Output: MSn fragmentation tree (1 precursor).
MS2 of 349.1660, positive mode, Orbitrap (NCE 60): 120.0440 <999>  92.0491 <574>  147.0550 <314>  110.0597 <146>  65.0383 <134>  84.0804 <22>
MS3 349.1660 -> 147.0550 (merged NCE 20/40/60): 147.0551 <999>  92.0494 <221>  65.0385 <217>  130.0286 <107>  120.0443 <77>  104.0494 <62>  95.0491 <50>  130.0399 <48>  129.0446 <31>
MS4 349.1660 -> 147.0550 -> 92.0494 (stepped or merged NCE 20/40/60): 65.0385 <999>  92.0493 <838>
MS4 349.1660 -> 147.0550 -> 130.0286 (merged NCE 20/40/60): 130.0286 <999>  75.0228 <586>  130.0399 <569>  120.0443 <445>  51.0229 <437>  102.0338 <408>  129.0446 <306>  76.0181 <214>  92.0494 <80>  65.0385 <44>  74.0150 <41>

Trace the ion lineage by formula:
C20H21N4O2+ -(C12H14N2O)-> C8H7N2O+ -(C2HNO)-> C6H6N+
C20H21N4O2+ -(C12H14N2O)-> C8H7N2O+ -(H3N)-> C8H4NO+
Adduct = [M+H]+
Formula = C20H20N4O2
Smiles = Cc1ccncc1C(=O)N1CCC(n2cnc3ccccc3c2=O)CC1
